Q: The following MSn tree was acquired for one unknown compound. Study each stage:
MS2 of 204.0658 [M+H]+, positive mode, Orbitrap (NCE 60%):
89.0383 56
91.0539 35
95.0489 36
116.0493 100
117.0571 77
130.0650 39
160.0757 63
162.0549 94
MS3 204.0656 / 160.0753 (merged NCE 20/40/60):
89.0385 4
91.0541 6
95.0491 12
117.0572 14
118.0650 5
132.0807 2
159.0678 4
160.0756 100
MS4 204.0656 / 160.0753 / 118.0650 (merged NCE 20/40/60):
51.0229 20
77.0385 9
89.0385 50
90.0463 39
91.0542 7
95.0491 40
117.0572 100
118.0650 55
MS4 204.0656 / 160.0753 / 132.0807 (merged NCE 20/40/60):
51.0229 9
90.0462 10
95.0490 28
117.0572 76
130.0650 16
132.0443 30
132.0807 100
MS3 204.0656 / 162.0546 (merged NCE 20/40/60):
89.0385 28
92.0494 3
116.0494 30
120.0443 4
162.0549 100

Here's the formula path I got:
C11H10NO3+, minus CO2 gives C10H10NO+, minus C2H2O gives C8H8N+
C11H10NO3+, minus CO2 gives C10H10NO+, minus CO gives C9H10N+
C11H10NO3+, minus C2H2O gives C9H8NO2+
- Elemental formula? C11H9NO3
- Resolved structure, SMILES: Cn1c(C(=O)O)cc(=O)c2ccccc21
